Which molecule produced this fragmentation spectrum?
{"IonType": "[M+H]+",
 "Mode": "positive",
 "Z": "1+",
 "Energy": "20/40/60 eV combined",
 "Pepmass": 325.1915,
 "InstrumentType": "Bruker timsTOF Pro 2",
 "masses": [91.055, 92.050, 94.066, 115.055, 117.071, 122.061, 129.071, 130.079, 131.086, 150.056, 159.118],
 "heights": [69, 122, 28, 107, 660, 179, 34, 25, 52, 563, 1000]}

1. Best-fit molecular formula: C20H24N2O2
2. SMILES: Cc1cccn(CC(=O)NC2c3ccccc3CCC2(C)C)c1=O
